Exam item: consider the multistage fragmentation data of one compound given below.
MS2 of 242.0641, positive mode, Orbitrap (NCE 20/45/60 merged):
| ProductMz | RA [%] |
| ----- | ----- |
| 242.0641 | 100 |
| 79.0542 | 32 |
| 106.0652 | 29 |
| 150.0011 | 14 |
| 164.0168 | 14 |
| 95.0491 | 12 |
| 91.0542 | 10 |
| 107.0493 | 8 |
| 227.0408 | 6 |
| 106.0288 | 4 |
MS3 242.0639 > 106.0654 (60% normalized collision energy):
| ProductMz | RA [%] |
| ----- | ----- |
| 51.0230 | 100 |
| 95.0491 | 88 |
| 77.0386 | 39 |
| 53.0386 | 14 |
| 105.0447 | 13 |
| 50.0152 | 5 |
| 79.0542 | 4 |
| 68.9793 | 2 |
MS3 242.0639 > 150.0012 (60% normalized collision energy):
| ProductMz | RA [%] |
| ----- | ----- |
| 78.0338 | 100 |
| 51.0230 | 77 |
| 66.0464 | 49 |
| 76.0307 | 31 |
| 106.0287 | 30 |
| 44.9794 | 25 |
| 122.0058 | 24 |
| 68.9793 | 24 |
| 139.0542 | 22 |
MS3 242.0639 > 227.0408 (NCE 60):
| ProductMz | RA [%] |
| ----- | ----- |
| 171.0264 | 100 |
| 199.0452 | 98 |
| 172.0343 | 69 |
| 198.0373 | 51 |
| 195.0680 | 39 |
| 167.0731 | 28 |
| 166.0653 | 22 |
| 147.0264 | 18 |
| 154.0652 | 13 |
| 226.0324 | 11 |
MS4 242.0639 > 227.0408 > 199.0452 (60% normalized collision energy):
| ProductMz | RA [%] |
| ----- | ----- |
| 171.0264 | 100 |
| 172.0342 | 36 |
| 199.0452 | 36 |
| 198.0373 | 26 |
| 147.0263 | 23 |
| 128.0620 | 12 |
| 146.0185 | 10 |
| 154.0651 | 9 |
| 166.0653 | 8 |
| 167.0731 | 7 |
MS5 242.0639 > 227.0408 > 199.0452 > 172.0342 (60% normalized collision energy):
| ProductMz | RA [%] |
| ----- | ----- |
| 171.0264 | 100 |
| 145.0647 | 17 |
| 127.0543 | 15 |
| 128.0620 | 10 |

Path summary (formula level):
C14H12NOS+ -(C7H8)-> C7H4NOS+
C14H12NOS+ -(CH3)-> C13H9NOS+ -(CO)-> C12H9NS+ -(CHN)-> C11H8S+
Name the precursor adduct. [M+H]+. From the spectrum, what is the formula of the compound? C14H11NOS. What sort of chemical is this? Benzothiazoles. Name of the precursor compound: PBIT. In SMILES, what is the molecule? Cc1ccc(-n2sc3ccccc3c2=O)cc1.
